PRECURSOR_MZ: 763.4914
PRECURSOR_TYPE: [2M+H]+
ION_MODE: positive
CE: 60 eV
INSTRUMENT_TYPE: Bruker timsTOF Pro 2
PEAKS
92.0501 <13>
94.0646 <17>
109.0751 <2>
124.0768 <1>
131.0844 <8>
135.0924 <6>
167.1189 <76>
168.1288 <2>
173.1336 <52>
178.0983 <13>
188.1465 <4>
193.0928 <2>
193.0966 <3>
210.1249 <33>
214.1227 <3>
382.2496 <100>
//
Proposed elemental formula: C23H31N3O2. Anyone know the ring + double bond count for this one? 10. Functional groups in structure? methoxy; urea; benzene ring; pyridine. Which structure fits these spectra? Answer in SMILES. COCCN(Cc1cccnc1)C(=O)NC1CCCc2ccc(C(C)C)cc21.
